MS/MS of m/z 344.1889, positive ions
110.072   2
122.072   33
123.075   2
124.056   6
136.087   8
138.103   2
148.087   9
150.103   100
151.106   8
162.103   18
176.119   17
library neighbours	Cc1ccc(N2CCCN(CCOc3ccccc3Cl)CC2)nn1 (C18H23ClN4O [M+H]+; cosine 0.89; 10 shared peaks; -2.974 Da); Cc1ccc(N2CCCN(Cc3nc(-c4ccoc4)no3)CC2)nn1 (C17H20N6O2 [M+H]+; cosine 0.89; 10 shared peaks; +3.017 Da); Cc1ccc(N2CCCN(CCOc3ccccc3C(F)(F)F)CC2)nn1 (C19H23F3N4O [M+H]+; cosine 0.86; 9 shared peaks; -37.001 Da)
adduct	[M+H]+
formula	C18H22FN5O
fragments	176.119 C10H14N3+; 162.103 C9H12N3+; 150.103 C8H12N3+; 148.087 C8H10N3+; 136.087 C7H10N3+; 124.056 C7H7FN+; 122.072 C6H8N3+
name	N-(3-fluorophenyl)-2-[4-(6-methylpyridazin-3-yl)-1,4-diazepan-1-yl]acetamide
smiles	Cc1ccc(N2CCCN(CC(=O)Nc3cccc(F)c3)CC2)nn1
instrument	Bruker timsTOF Pro 2
collision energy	40 eV
ccs	183.0
